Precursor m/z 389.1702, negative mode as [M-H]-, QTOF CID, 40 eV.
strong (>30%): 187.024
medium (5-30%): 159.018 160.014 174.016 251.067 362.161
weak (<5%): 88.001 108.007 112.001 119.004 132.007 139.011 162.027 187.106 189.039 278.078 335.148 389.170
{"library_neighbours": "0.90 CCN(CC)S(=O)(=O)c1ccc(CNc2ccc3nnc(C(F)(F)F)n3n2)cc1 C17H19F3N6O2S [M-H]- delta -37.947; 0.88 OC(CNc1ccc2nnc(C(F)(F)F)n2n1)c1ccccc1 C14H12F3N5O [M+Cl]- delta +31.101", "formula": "C19H21F3N6", "precursor_ion": "C19H20F3N6-", "fragments": "362.161 C18H19F3N5-, 187.024 C6H2F3N4-", "neutral_losses": "CHN (hydrogen cyanide) to 362.161", "smiles": "FC(F)(F)c1nnc2ccc(NCc3ccc(CN4CCCCC4)cc3)nn12", "name": "N-({4-[(piperidin-1-yl)methyl]phenyl}methyl)-3-(trifluoromethyl)-[1,2,4]triazolo[4,3-b]pyridazin-6-amine"}
